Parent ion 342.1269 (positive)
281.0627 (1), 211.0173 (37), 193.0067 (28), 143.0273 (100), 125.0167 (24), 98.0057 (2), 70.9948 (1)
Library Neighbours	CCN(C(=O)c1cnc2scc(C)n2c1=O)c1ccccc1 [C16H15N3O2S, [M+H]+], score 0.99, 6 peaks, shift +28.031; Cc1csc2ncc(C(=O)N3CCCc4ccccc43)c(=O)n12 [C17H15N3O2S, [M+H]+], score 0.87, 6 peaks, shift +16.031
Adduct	[M+H]+
Formula	C18H19N3O2S
Rdbe	11
Smiles	CCCCc1ccc(NC(=O)c2cnc3scc(C)n3c2=O)cc1
Instrument	Orbitrap ID-X
Collision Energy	NCE 60
